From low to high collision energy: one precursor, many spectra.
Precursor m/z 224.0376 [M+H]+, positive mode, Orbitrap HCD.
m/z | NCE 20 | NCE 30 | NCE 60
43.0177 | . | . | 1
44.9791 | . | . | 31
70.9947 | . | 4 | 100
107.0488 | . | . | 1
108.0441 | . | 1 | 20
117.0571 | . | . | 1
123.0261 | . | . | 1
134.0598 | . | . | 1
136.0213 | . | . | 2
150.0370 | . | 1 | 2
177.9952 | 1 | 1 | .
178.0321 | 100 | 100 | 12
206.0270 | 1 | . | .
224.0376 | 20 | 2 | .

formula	C10H9NO3S
smiles	O=C(O)Cc1csc(-c2ccc(C)o2)n1
